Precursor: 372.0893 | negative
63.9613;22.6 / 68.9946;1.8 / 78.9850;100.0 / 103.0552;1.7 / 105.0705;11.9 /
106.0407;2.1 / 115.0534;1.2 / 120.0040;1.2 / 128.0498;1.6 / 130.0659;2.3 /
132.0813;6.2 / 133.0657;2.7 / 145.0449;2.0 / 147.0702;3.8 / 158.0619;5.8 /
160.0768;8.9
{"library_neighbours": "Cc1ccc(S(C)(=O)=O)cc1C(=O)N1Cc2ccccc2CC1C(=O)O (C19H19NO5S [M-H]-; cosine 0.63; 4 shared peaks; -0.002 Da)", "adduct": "[M-H]-", "formula": "C19H19NO5S", "precursor_ion": "C19H18NO5S-", "groups": "carboxylic acid, amide, sulfone, benzene ring", "smiles": "C1c2ccccc2CN(C(=O)c2cccc(CS(C)(=O)=O)c2)C1C(=O)O", "instrument": "Bruker timsTOF Pro 2", "collision_energy": "60 eV", "ccs": "239.7"}
